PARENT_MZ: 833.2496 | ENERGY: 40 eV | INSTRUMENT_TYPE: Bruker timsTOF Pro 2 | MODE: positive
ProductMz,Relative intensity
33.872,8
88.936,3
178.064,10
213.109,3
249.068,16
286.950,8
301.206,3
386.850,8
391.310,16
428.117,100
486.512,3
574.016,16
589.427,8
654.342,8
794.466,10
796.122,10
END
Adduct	[2M+Na]+
Formula	C20H18F3N3O3
Groups	lactam, methoxy, aniline nitrogen, benzene ring, trifluoromethyl
Smiles	COCc1nc2cc(NC3CCN(c4ccccc4C(F)(F)F)C3=O)ccc2o1
